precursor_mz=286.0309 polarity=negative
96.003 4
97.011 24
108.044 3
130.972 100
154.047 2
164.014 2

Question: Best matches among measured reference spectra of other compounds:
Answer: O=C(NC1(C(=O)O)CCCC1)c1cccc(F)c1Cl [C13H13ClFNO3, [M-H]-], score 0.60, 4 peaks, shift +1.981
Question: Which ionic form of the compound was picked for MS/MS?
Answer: [M-H]-
Question: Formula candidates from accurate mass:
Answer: C12H14ClNO3S (-0.4 ppm), C6H9F3N5O3P (-4.6 ppm), C8H14ClNO8 (-9.1 ppm), C7H14FN3O4S2 (-9.8 ppm); 49 CHNOPSFCl formulas within 10 ppm
Question: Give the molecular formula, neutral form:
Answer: C12H14ClNO3S
Question: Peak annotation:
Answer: 130.972 C5H4ClS-; 97.011 C5H5S-; 96.003 C5H4S-
Question: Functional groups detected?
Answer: carboxylic acid, amide, piperidine, thiophene, aryl chloride
Question: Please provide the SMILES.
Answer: Cc1csc(C(=O)N2CCCCC2C(=O)O)c1Cl
Question: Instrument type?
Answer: Bruker timsTOF Pro 2
Question: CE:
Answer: 40 eV
Question: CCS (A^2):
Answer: 227.3
